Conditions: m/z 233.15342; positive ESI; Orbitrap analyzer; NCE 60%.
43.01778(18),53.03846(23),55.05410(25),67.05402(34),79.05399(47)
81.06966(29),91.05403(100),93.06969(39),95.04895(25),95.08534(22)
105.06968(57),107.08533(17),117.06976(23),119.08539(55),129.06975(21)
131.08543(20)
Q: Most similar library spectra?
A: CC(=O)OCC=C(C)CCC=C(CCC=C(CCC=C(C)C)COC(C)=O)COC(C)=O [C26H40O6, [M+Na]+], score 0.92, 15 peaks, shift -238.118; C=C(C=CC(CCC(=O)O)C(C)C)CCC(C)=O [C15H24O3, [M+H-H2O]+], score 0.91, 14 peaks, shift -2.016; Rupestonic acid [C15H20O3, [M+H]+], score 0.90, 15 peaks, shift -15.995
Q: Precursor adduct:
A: [M+H-H2O]+
Q: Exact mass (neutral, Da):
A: 250.1569
Q: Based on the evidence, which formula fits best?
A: C15H22O3
Q: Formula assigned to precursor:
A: C15H21O2+
Q: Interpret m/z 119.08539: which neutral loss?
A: C6H10O2
Q: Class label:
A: Prenol lipids / Terpene lactones
Q: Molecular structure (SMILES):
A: C1=C(C)C(=O)OC(C(C)=CCCC(C)(O)C=C)C1
